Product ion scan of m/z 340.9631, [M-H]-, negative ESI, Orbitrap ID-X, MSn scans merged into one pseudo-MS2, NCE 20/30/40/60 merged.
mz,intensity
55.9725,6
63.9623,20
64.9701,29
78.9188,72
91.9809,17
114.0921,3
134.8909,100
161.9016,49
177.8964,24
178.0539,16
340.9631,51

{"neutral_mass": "341.9707", "formula": "C9H15BrN2O3S2", "fragments": "161.9016 C3HBrNS-; 91.9809 CH2NO2S-; 78.9188 Br-; 64.9701 HO2S-; 63.9623 O2S-", "rdbe": "3", "smiles": "CC(C)CC(O)CNS(=O)(=O)c1sncc1Br"}
